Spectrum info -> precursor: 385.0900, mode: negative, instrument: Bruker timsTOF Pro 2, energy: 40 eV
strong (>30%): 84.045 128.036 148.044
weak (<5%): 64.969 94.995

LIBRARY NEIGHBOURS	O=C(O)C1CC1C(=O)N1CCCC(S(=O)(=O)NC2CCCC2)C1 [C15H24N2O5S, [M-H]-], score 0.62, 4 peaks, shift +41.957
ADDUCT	[M-H]-
NEUTRAL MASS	386.0970
CANDIDATE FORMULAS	C16H22N2O5S2 (+0.7 ppm), C24H16ClFN2 (-3.4 ppm), C12H21F2N4O4PS (-4.3 ppm), C15H25F2O3PS2 (+5.7 ppm), C17H20F2N2O2S2 (+10.0 ppm); 178 CHNOPSFCl formulas within 10 ppm
FORMULA	C16H22N2O5S2
FRAGMENTS	148.044 C5H10NO2S-, 128.036 C5H6NO3-, 94.995 C5H3S-, 84.045 C4H6NO-
GROUPS	carboxylic acid, amide, sulfonamide, piperidine, thiophene
SMILES	O=C(O)C1CC1C(=O)NCCc1ccc(S(=O)(=O)N2CCCCC2)s1
NAME	rac-(1R,2R)-2-({2-[5-(piperidine-1-sulfonyl)thiophen-2-yl]ethyl}carbamoyl)cyclopropane-1-carboxylic acid
